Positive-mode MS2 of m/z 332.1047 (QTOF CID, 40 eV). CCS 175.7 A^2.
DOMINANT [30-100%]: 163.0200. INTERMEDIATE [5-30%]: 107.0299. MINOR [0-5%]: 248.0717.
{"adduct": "[M+H]+", "candidate_formulas": "C16H14FN3O4 (+1.8 ppm), C17H15F2N3S (+5.9 ppm), C11H17N5O5S (+7.2 ppm); 70 CHNOPSFCl formulas within 10 ppm", "formula": "C16H14FN3O4", "rdbe": "11", "smiles": "Cc1nnc(C2COCCN2C(=O)c2cc3cc(F)ccc3o2)o1"}
